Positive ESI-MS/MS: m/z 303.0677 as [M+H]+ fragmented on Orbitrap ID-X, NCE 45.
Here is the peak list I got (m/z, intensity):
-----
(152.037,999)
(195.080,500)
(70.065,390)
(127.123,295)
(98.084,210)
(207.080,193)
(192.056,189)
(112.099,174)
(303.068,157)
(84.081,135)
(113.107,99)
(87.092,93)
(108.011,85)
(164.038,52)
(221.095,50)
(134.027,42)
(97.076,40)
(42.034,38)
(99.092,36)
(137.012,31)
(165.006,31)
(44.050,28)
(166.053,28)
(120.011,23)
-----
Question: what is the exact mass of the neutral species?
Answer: 302.0606
Question: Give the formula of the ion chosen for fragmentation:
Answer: C8H19N2O6S2+
Question: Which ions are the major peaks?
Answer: 195.080 C6H15N2O3S+; 152.037 C4H10NO3S+; 70.065 C4H8N+
Question: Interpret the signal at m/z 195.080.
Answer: C6H15N2O3S+
Question: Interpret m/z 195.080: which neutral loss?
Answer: C2H4O3S
Question: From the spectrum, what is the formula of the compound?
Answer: C8H18N2O6S2
Question: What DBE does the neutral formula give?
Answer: 1
Question: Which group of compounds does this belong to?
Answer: Piperazines
Question: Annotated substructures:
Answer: tertiary amine; sulfonic acid; piperazine
Question: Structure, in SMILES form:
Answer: O=S(=O)(O)CCN1CCN(CCS(=O)(=O)O)CC1
Question: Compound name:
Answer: PIPES
